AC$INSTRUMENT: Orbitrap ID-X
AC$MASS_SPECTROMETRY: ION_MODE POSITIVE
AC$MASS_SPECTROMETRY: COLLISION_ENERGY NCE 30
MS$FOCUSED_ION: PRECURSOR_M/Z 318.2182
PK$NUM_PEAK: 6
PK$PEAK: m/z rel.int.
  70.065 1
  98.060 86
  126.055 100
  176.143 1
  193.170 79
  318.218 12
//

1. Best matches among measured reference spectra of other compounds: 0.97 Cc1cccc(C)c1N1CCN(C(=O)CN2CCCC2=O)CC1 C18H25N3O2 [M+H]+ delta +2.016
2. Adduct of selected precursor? [M+H]+
3. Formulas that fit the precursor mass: C15H28FN3O3 (-1.7 ppm), C18H27N3O2 (+1.9 ppm), C16H32NO3P (-3.3 ppm); 7 CHNOPSFCl formulas within 5 ppm
4. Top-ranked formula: C18H27N3O2
5. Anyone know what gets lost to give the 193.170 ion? C6H7NO2
6. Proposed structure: C1CCCC2(C1)C1CCCCC1=NN2C(=O)CN1CCCC1=O
